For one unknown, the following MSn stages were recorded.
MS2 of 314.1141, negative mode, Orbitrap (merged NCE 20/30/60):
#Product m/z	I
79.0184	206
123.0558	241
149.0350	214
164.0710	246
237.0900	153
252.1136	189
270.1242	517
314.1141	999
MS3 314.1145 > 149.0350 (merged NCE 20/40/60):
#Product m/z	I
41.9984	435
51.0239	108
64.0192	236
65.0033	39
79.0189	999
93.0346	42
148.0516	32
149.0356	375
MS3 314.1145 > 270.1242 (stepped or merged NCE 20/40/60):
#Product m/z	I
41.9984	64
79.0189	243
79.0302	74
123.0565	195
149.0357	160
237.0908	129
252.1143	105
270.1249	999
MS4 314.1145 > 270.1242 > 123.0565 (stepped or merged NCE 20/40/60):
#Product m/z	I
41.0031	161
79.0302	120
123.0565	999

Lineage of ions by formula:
C16H16N3O4- -(C9H11NO2)-> C7H5N2O2-
C16H16N3O4- -(CO2)-> C15H16N3O2- -(C9H9NO)-> C6H7N2O-
adduct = [M-H]-
formula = C16H17N3O4
smiles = Cc1n[nH]c(=O)c(C(=O)N(C)Cc2ccc(C(=O)O)cc2)c1C
